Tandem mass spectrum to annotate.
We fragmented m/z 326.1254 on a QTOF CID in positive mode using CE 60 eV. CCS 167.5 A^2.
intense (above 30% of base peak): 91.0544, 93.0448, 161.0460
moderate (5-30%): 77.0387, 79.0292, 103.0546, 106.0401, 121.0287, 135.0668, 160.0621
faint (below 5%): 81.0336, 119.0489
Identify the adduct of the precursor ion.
[M+H]+
Q: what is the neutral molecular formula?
C16H15N5O3
Anyone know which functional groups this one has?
amide, benzene ring, pyrimidine
Please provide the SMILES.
Cc1ccnc2nc(C(=O)NCC3COc4ccccc4O3)nn12
